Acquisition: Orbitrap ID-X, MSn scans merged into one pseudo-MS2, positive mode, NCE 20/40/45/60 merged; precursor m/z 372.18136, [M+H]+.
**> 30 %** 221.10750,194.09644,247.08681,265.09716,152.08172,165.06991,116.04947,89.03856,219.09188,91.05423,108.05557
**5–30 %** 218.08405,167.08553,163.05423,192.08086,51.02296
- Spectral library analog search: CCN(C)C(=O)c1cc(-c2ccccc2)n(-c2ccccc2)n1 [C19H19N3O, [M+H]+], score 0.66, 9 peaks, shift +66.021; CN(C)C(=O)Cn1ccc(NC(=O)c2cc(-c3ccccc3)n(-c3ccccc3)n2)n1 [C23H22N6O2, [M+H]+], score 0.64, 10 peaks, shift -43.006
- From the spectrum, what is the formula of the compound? C22H21N5O
- Which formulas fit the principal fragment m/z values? 265.09716 C14H11N5O+; 247.08681 C16H11N2O+; 221.10750 C15H13N2+; 219.09188 C15H11N2+; 152.08172 C7H10N3O+
- Candidate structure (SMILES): c1cccc(-c2cc(C(=O)Nc3c(CC)ncn3C)nn2-c2ccccc2)c1
